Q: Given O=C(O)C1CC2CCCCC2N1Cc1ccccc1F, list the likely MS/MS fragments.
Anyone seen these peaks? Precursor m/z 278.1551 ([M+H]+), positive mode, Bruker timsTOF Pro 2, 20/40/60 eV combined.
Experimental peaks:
large | 109.0452 [C7H6F+], 278.1558 [C16H21FNO2+]
medium | 83.0294, 232.1502 [C15H19FN+]
small | 182.0619 [C9H9FNO2+]
